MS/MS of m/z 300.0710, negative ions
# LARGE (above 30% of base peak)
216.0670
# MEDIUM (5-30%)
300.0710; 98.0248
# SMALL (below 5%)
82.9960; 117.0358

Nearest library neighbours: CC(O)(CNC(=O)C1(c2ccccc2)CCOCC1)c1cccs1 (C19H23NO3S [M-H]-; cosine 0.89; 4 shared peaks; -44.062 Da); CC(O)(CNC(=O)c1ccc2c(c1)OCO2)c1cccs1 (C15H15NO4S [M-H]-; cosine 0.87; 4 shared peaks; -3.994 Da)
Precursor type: [M-H]-
What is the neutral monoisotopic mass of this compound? 301.0773
What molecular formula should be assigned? C16H15NO3S
Annotate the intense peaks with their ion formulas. 216.0670 C12H10NO3-; 98.0248 C4H4NO2-
In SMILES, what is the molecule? CC(O)(CNC(=O)c1cc2ccccc2o1)c1cccs1
Instrument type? Orbitrap ID-X
Which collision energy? 15% (normalized)
